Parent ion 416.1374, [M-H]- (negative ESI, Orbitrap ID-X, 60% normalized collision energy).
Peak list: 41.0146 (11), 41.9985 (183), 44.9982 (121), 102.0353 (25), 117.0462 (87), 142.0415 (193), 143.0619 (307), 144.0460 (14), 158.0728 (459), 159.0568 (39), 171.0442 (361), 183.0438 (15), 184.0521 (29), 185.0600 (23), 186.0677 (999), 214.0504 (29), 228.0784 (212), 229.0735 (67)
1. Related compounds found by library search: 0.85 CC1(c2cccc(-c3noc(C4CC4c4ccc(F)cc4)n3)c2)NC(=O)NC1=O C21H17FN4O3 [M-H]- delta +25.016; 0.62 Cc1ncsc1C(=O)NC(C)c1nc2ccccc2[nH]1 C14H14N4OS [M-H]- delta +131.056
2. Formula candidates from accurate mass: C22H19N5O4 (+2.3 ppm), C16H21F2N5O6 (-3.1 ppm), C22H19F4N3O (-4.2 ppm), C9H21ClF5N9O2 (+4.8 ppm); 76 CHNOPSFCl formulas within 5 ppm
3. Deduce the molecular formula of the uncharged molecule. C22H19N5O4
4. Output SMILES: CC1(c2cccc(-c3noc(CN4CCc5ccccc5C4=O)n3)c2)NC(=O)NC1=O
